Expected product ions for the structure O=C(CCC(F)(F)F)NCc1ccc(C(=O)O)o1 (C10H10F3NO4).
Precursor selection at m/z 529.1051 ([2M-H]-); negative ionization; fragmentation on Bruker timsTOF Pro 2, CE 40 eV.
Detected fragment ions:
[Masse 96.0456 Int. 100, Masse 120.0263 Int. 7, Masse 123.0063 Int. 3, Masse 140.0329 Int. 17, Masse 220.0589 Int. 65]
Ion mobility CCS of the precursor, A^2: 210.9
